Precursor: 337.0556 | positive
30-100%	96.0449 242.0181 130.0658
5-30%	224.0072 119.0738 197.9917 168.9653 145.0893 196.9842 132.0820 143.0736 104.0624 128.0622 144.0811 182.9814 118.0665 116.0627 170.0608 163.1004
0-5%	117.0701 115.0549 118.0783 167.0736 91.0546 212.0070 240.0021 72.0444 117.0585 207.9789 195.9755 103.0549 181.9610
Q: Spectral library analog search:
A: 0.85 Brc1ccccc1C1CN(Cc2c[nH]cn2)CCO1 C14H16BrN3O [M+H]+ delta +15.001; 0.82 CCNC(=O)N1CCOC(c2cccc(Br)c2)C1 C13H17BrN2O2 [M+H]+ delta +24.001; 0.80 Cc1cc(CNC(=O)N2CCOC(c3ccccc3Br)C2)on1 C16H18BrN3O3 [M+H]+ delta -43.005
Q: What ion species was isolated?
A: [M+H]+
Q: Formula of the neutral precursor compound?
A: C15H17BrN2O2
Q: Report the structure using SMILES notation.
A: Cc1oncc1CN1CCOC(c2cccc(Br)c2)C1
Q: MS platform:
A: Bruker timsTOF Pro 2
Q: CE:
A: 40 eV
Q: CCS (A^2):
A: 175.6
